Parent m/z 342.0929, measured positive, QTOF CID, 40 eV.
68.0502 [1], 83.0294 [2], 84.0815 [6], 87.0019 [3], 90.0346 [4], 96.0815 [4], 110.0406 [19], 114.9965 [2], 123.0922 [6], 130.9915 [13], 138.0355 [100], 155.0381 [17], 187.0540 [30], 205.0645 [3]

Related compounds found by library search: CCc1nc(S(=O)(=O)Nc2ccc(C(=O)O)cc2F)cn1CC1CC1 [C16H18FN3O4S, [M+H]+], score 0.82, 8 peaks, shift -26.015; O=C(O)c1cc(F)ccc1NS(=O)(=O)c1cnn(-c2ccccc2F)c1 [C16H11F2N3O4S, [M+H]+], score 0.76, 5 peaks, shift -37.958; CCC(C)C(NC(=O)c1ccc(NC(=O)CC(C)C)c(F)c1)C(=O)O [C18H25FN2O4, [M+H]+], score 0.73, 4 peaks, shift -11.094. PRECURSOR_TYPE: [M+H]+. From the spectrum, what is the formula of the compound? C14H16FN3O4S. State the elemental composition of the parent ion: C14H17FN3O4S+. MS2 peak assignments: 187.0540 C7H11N2O2S+; 138.0355 C7H5FNO+; 110.0406 C6H5FN+. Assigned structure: CC(C)Cn1cnc(S(=O)(=O)Nc2ccc(C(=O)O)cc2F)c1. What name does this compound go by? 3-fluoro-4-[1-(2-methylpropyl)-1H-imidazole-4-sulfonamido]benzoic acid.
